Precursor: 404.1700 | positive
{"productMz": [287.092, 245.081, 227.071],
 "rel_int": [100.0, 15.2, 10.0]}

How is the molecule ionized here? [M+NH4]+
Formulas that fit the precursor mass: C16H29Cl2FN2OS (0.0 ppm), C21H22O7 (-1.0 ppm), C10H24ClN8O4P (+3.9 ppm), C18H23FO8 (-3.9 ppm); 66 CHNOPSFCl formulas within 5 ppm
Molecular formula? C21H22O7
What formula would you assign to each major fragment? 287.092 C16H15O5+, 245.081 C14H13O4+, 227.071 C14H11O3+
Top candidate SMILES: CC=C(C)C(=O)OC1c2c(ccc3ccc(=O)oc23)OC(C)(C)C1OC(C)=O
The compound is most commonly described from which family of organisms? Apiaceae
Instrument: Orbitrap ID-X
Energy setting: NCE 15%
